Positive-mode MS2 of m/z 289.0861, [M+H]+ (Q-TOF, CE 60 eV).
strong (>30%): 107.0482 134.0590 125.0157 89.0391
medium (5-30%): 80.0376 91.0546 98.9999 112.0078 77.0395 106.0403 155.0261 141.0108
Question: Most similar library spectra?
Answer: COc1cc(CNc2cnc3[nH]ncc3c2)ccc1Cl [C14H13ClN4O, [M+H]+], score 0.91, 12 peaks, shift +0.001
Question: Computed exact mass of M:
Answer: 288.0778
Question: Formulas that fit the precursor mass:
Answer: C14H13ClN4O (+3.6 ppm), C8H15ClF2N4O3 (-4.3 ppm), C17H11F3O (+9.1 ppm); 51 CHNOPSFCl formulas within 10 ppm
Question: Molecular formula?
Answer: C14H13ClN4O
Question: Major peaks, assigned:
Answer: 134.0590 C8H8NO+; 125.0157 C7H6Cl+; 107.0482 C7H7O+; 91.0546 C7H7+; 89.0391 C7H5+
Question: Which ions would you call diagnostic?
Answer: 125.0157 = chlorobenzyl, 91.0546 = benzyl/tropylium, 77.0395 = phenyl
Question: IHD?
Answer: 10
Question: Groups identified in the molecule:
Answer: methoxy; benzene ring; pyridine; pyrazole; aryl chloride
Question: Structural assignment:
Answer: COc1cc(Cl)cc(CNc2cnc3[nH]ncc3c2)c1
Question: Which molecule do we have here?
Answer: N-[(3-chloro-5-methoxyphenyl)methyl]-1H-pyrazolo[3,4-b]pyridin-5-amine
